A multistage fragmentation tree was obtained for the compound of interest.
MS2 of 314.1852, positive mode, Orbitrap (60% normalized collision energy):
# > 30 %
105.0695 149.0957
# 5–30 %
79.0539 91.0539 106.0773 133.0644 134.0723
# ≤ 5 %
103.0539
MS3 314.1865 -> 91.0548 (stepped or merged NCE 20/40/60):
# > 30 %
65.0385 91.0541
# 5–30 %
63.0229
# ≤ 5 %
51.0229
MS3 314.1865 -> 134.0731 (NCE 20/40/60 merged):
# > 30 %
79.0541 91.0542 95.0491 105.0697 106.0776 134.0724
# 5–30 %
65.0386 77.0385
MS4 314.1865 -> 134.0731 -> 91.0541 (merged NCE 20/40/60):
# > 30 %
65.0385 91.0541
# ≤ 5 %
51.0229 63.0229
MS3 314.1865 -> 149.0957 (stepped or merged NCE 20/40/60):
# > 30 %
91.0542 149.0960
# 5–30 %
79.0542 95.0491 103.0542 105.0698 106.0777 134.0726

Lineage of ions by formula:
C18H24N3O2+ -(C11H17N3O2)-> C7H7+
C18H24N3O2+ -(C9H14N3O)-> C9H10O+ -(C2H3O)-> C7H7+
C18H24N3O2+ -(C8H11N3O)-> C10H13O+
ADDUCT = [M+H]+
FORMULA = C18H23N3O2
SMILES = COc1c(C)cc(CN(C)C(=O)c2n[nH]c3c2CCC3)cc1C
